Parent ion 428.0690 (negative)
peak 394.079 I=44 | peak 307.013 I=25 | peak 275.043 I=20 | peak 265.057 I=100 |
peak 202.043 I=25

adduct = [M-H]-
neutral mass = 429.0752
formula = C19H19N5OS3
precursor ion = C19H18N5OS3-
smiles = CSc1nc(NNC(=S)NC(=O)c2ccccc2)c2c3c(sc2n1)CCCC3
instrument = Orbitrap ID-X
collision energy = NCE 20/30/60 merged
